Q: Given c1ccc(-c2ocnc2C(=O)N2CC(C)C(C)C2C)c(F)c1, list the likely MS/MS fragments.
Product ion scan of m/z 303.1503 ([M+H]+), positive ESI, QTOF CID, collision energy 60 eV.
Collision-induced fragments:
Abundant (> 30 %)	107.0293 / 123.0245 / 134.0407
Less abundant (5–30 %)	95.0292 / 162.0355 / 190.0309
Low abundance (≤ 5 %)	75.0229
Collision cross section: 161.8
